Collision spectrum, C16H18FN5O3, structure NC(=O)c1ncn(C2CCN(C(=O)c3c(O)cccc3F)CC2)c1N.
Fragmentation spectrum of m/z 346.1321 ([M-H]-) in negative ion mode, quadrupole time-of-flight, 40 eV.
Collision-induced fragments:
**Low** 82.041 [C3H4N3-], 107.036 [C4H3N4-], 191.094 [C9H11N4O-], 237.105
**Mid** 108.021 [C4H2N3O-], 111.025 [C6H4FO-], 154.031 [C7H5FNO2-]
**High** 125.047 [C4H5N4O-]
